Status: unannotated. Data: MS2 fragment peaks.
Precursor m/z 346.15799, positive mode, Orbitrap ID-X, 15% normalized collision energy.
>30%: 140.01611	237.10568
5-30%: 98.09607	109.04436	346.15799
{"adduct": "[M+H]+", "formula": "C18H23N3O2S", "groups": "sulfonamide; benzene ring; pyrazole", "smiles": "Cc1nn(C)c(C)c1S(=O)(=O)N1CC2(CC(c3ccccc3)C2)C1", "name": "6-phenyl-2-[(1,3,5-trimethyl-1H-pyrazol-4-yl)sulfonyl]-2-azaspiro[3.3]heptane"}
